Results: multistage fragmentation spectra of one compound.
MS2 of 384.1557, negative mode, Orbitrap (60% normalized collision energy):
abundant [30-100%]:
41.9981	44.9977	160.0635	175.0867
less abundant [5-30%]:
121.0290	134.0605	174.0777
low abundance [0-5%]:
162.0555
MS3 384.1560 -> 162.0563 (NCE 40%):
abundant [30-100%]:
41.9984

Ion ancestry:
C20H22N3O5- -(C11H14N2O3)-> C9H8NO2-
Question: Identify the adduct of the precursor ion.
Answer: [M+HCOO]-
Question: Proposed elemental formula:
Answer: C19H21N3O3
Question: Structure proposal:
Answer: CN1C(=O)CCc2cc(NC(=O)NCC(O)c3ccccc3)ccc21
